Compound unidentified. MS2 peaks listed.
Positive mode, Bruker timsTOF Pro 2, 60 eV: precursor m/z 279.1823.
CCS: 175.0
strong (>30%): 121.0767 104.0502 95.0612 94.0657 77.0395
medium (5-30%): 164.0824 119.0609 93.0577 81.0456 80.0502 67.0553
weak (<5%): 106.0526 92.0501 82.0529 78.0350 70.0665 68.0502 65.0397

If [M+H]+ is correct, the neutral compound is 279.1823 - 1.0073 = 278.1750 Da.
My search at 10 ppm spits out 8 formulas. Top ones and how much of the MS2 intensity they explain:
C11H23FN4O3 -1.4 ppm, 7%
C14H22N4O2 +2.7 ppm, 99%
C12H27N2O3P -3.3 ppm, 6%
C9H23ClN8 +5.8 ppm, 11%
C14H22N4O2 (+2.7 ppm, RDBE 6) gives the best fit to the product ions.
Major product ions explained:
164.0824 C8H10N3O+, loss of C6H13NO
121.0767 C7H9N2+, loss of C7H14N2O2
104.0502 C7H6N+, loss of C7H17N3O2
95.0612 C5H7N2+, loss of C9H16N2O2
94.0657 C6H8N+, loss of C8H15N3O2
These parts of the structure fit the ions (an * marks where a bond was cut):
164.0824 *C(=O)NC1CCc2[nH]cnc2C1
121.0767 *C1CCc2[nH]cnc2C1
Identified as N(C(=O)NC1CCc2[nH]cnc2C1)C1CC(OCC)C1 (molecular formula C14H22N4O2).
